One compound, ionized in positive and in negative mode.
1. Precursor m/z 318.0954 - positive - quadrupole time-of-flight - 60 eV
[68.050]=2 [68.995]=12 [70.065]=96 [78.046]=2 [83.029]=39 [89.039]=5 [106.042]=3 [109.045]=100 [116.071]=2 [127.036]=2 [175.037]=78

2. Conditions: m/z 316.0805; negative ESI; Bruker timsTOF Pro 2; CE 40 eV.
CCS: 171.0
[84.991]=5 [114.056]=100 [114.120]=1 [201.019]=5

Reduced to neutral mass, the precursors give 317.0881 from 318.0954 as [M+H]+, 317.0878 from 316.0805 as [M-H]-.
1. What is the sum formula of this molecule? C14H14F3NO4
2. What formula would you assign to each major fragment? from the [M+H]+ precursor, 175.037 C8H6F3O+, 89.039 C7H5+, 70.065 C4H8N+, 68.995 CF3+
3. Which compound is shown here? 1-{2-[3-(trifluoromethoxy)phenyl]acetyl}pyrrolidine-2-carboxylic acid
4. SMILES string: O=C(O)C1CCCN1C(=O)Cc1cccc(OC(F)(F)F)c1
